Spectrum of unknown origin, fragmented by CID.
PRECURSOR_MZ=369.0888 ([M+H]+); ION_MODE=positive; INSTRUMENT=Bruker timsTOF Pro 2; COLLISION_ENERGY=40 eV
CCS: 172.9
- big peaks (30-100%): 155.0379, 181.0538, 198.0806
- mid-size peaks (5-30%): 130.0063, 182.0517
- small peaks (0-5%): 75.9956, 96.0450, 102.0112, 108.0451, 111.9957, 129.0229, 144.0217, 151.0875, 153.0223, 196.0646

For [M+H]+ the neutral molecule weighs 369.0888 - 1.0073 = 368.0815.
159 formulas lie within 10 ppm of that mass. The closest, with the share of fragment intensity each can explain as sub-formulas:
C9H18Cl2N10S +0.4 ppm, 100%
C10H15F3N8S2 +0.6 ppm, 100%
C16H14F2N2O6 -1.3 ppm, 100%
C19H13FN2O5 +1.8 ppm, 100%
C16H18Cl2N4O2 +2.3 ppm, 100%
NOTE: C16H18Cl2N4O2 and C9H18Cl2N10S tie on coverage -> reporting C16H18Cl2N4O2 (+2.3 ppm, RDBE 9)
Interpretation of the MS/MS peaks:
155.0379 C7H8ClN2+, loss of C9H11ClN2O2
151.0875 C8H11N2O+, loss of C8H8Cl2N2O
130.0063 C5H5ClNO+, loss of C11H14ClN3O
111.9957 C5H3ClN+, loss of C11H16ClN3O2
108.0451 C6H6NO+, loss of C10H13Cl2N3O
75.9956 C2H3ClN+, loss of C14H16ClN3O2
Verdict: 3-(5-chloro-3-methyl-1,2-oxazol-4-yl)-1-[4-(5-chloropyridin-2-yl)piperazin-1-yl]propan-1-one, formula C16H18Cl2N4O2, SMILES Cc1noc(Cl)c1CCC(=O)N1CCN(c2ccc(Cl)cn2)CC1.
